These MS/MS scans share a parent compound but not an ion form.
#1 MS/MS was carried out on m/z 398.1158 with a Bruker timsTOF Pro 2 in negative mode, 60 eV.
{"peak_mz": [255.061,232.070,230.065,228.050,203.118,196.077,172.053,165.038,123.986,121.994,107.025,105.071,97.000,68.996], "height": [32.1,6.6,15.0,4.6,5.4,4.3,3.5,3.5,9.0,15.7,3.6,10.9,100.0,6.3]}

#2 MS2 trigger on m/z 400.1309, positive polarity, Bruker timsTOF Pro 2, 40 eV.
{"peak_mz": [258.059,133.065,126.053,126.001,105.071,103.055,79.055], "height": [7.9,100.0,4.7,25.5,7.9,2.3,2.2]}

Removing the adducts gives 399.1231 from 398.1158 as [M-H]-; 399.1236 from 400.1309 as [M+H]+.
- Elemental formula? C18H20F3N3O2S
- Product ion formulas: from the [M+H]+ precursor, 258.059 C14H12NO2S+; 133.065 C9H9O+; 126.053 C4H7F3N+; 126.001 C5H4NOS+
- Deduced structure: c1(C(=O)NC(CCN)C(F)(F)F)ccsc1NC(=O)c1ccc(CC)cc1
